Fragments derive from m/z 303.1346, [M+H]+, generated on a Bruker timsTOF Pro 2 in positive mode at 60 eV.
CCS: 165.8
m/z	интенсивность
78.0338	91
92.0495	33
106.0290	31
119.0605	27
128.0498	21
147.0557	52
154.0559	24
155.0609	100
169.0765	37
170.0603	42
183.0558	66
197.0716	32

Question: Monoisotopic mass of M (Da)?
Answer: 302.1267
Question: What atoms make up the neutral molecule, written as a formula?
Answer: C16H18N2O4
Question: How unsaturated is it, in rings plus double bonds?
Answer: 9
Question: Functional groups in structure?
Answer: ester, methoxy, aniline nitrogen, pyridine, morpholine, furan
Question: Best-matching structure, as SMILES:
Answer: C(=O)(OC)c1cccnc1N1CCOC(c2ccc(C)o2)C1
